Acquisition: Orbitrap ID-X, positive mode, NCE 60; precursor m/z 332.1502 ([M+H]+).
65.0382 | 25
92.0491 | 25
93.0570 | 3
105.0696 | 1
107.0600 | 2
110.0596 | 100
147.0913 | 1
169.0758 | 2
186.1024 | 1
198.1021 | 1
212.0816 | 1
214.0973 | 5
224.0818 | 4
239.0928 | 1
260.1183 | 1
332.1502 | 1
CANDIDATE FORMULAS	C13H24F3NO3S (+0.1 ppm), C19H25NS2 (+0.2 ppm), C19H17N5O (-1.2 ppm), C11H19ClFN9 (-2.0 ppm), C16H23F2NO2S (+3.5 ppm); 22 CHNOPSFCl formulas within 5 ppm
FORMULA	C19H17N5O
PRECURSOR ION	C19H18N5O+
FRAGMENTS	224.0818 C13H10N3O+; 92.0491 C6H6N+
SMILES	Cc1ccc(-n2ncc3c(=O)n(Cc4ccccn4)cnc32)c(C)c1
